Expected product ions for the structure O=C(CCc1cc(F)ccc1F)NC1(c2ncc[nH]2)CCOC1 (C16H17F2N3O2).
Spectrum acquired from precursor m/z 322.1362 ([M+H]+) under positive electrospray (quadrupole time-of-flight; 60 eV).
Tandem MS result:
strong (>30%): 109.077 137.072 107.061 [C6H7N2+] 101.039 [C8H5+] 121.046 127.036 [C7H5F2+]
medium (5-30%): 108.068 [C6H8N2+] 81.045 [C4H5N2+] 119.061 141.052 [C8H7F2+] 109.040 95.061 [C5H7N2+] 93.045 [C5H5N2+] 78.034 [C5H4N+] 82.053 [C4H6N2+] 75.023 [C6H3+]
Collision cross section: 166.3
